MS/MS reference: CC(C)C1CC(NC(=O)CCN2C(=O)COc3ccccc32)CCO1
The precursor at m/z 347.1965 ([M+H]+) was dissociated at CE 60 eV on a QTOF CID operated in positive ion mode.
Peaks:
# Peak m/z	height
134.0605	100
107.0498	23
77.0393	11
79.0548	9
162.0554	9
106.0654	7
150.0553	5
81.0706	3
91.0545	2
CCS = 188.0
